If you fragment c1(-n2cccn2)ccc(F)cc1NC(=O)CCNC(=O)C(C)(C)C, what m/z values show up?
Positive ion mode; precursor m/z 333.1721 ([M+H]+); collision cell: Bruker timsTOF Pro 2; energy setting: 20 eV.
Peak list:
(156.1028,100) "C8H14NO2+", (114.0918,8) "C6H12NO+", (178.0783,6) "C9H9FN3+", (85.0647,2) "C5H9O+"
Collision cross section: 179.5
